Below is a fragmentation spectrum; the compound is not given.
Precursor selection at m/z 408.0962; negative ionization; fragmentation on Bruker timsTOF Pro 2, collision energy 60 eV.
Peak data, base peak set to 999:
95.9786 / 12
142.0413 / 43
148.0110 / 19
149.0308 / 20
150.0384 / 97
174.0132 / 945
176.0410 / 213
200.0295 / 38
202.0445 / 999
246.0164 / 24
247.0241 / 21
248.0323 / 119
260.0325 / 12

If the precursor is [M-H]-, then M = 408.0962 + 1.0073 = 409.1035 Da.
My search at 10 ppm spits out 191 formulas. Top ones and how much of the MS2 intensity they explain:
C16H16FN5O7 +0.2 ppm, 100%
C22H14F3N3O2 -0.8 ppm, 100%
C20H19N5OS2 +0.9 ppm, 100%
C12H21ClN7O5P +1.1 ppm, 100%
C17H20FN5O2S2 -1.9 ppm, 100%
Both C20H19N5OS2 and C16H16FN5O7 annotate the same product ions, yet the formula is C20H19N5OS2 (+0.9 ppm, RDBE 14).
Main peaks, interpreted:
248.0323 C11H10N3S2-, loss of C9H8N2O
202.0445 C10H8N3S-, loss of C10H10N2OS
176.0410 C9H8N2S-, loss of C11H10N3OS
174.0132 C8H4N3S-, loss of C12H14N2OS
Proposed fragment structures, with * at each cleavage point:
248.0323 *CSc1nc(N)c2c3c(sc2n1)CCCC3
202.0445 *c1nc(N)c2c3c(sc2n1)CCCC3
Identified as Cc1ccc(-c2nnc(CSc3nc(N)c4c5c(sc4n3)CCCC5)o2)cc1 (molecular formula C20H19N5OS2).
